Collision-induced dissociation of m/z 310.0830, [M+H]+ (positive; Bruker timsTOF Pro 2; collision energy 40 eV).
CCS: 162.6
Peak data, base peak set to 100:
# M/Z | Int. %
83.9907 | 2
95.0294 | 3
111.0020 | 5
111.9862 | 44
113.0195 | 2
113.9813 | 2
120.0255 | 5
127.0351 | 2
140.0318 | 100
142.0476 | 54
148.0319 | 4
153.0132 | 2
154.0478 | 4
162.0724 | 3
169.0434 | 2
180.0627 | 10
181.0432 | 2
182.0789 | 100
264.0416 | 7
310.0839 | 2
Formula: C14H13F2N3OS
Groups: amide, aniline nitrogen, benzene ring, pyrrolidine, thiazole, aryl fluoride
Smiles: O=C(NC1CCN(c2c(F)cccc2F)C1)c1cscn1
